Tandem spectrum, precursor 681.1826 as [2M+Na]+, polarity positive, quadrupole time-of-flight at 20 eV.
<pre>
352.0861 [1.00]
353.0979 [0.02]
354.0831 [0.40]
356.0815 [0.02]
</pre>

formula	C14H20ClN3O2S
